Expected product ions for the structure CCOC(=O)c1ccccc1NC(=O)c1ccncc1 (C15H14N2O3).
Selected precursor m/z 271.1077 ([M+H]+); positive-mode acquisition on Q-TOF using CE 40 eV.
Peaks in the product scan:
78.0340 : 4; 79.0420 : 9; 90.0341 : 3; 105.0447 : 2; 106.0289 : 9; 146.0239 : 17; 169.0758 : 2; 179.0607 : 4; 181.0758 : 2; 197.0715 : 35; 225.0665 : 100
CCS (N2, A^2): 168.5
